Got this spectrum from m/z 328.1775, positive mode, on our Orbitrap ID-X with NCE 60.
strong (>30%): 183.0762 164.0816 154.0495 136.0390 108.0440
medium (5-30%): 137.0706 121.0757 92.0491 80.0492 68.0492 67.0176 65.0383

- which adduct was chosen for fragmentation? [M+H]+
- Proposed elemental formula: C17H21N5O2
- What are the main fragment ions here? 67.0176 C4H3O+
- What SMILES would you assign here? Cc1nn(C)c(=O)c(C(=O)N2CCN(c3ccccn3)CC2)c1C
